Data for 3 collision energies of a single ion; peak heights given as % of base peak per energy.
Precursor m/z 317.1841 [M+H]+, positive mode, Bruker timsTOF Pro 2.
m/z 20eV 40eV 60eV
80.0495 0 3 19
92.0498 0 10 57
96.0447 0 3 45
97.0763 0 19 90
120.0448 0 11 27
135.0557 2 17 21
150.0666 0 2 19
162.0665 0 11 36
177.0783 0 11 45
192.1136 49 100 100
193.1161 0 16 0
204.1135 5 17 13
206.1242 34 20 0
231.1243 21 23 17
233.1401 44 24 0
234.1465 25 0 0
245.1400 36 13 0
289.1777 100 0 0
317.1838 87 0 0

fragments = 233.1401 C12H17N4O+, 177.0783 C8H9N4O+, 162.0665 C8H8N3O+, 150.0666 C7H8N3O+, 135.0557 C7H7N2O+, 120.0448 C7H6NO+
formula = C14H20N8O
smiles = c1(C2CCN(c3nnnn3C)C2)cc(O)nc(N2CCCC2)n1
